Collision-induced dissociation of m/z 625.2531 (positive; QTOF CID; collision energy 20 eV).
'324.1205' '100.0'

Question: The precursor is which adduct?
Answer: [2M+Na]+
Question: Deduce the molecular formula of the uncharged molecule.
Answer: C17H19NO4
Question: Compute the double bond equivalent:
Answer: 9
